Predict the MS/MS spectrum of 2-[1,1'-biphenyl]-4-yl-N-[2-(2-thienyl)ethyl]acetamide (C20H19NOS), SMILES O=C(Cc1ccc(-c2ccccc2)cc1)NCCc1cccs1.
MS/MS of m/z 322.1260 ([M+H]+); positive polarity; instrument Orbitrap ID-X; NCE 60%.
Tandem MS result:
# above 30% of base peak
111.0259 [C6H7S+] 167.0854 [C13H11+]
# 5-30%
67.0539 95.0488
# below 5%
44.9792 152.0618 [C12H8+] 165.0700 [C13H9+]
